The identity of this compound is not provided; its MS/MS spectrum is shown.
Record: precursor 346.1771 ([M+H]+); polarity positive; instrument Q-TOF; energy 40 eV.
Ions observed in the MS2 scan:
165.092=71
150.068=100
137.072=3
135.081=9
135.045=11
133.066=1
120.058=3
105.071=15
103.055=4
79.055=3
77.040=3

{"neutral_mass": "345.1689", "fragments": "165.092 C10H13O2+, 150.068 C7H8N3O+, 135.081 C9H11O+, 135.045 C8H7O2+, 120.058 C6H6N3+, 105.071 C8H9+, 103.055 C8H7+", "formula": "C18H23N3O4", "rdbe": "9", "smiles": "COc1ccc(OC)c(C(C)NC(=O)Cn2cc3c(n2)CCOC3)c1", "name": "N-[1-(2,5-dimethoxyphenyl)ethyl]-2-{2H,4H,6H,7H-pyrano[4,3-c]pyrazol-2-yl}acetamide"}
